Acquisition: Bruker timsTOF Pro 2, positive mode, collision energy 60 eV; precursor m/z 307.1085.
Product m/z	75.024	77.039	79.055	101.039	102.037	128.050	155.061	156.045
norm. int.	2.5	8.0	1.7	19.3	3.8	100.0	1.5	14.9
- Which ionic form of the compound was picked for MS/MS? [M+H]+
- Determine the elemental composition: C18H14N2O3
- Predicted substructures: carboxylic acid; amide; benzene ring; pyridine
- So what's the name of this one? 2-phenyl-2-[(quinolin-8-yl)formamido]acetic acid
- SMILES: C(=O)(O)C(NC(=O)c1cccc2cccnc12)c1ccccc1
